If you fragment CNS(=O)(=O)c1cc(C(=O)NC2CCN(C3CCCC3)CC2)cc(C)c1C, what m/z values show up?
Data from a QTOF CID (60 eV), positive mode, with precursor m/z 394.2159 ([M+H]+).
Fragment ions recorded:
m=84.082 h=43
m=103.055 h=32
m=119.050 h=28
m=131.050 h=34
m=139.022 h=16
m=149.006 h=49
m=150.092 h=10
m=152.144 h=42
m=166.009 h=77
m=167.017 h=45
m=195.012 h=69
m=226.054 h=100
